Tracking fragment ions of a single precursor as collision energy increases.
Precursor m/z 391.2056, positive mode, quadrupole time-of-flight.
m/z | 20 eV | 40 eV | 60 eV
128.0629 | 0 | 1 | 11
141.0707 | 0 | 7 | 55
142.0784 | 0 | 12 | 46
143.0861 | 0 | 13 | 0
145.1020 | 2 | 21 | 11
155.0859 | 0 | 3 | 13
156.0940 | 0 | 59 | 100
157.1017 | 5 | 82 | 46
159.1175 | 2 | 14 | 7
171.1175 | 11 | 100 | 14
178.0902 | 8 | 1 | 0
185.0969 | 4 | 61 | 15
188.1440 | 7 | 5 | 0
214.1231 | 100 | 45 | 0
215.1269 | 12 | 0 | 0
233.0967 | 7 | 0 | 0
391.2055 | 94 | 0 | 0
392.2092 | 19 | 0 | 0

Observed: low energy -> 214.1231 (C14H16NO+) base peak; high energy -> 156.0940 (C12H12+) base peak.
ADDUCT	[M+H]+
FRAGMENTS	214.1231 C14H16NO+, 185.0969 C13H13O+, 171.1175 C13H15+, 159.1175 C12H15+, 157.1017 C12H13+, 156.0940 C12H12+, 155.0859 C12H11+, 145.1020 C11H13+
FORMULA	C21H30N2O3S
SMILES	Cc1cc(C)cc(C2=CCN(C(=O)NC3CCC(S(C)(=O)=O)CC3)CC2)c1
NAME	4-(3,5-dimethylphenyl)-N-(4-methanesulfonylcyclohexyl)-1,2,3,6-tetrahydropyridine-1-carboxamide
